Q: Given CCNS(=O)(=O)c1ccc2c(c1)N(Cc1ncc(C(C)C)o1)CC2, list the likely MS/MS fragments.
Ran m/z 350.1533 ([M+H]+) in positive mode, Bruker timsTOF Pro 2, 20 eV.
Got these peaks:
113.071 4% / 124.076 41% = C7H10NO+ / 125.074 10% / 239.086 26% = C11H15N2O2S+ / 241.134 27% = C15H17N2O+ / 305.096 100% = C15H17N2O3S+ / 350.154 14% = C17H24N3O3S+
CCS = 182.7
